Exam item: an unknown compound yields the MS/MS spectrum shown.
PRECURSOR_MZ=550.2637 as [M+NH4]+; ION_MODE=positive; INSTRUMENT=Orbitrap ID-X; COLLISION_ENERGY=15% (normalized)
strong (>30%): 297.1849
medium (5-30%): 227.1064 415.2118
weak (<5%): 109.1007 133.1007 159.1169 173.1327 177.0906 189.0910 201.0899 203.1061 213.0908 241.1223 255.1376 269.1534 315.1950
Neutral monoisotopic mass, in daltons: 532.2308
Assignment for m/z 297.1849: C20H25O2+
Deduce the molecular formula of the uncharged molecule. C28H36O10
Unsaturation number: 11
Can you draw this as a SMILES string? C1CC2(C)C(C=CC3=CCOC3=O)C(=C)CCC2C(C)(COC(=O)CCC(=O)O)C1OC(=O)CCC(=O)O
Proper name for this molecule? Dehydroandrographolide succinate
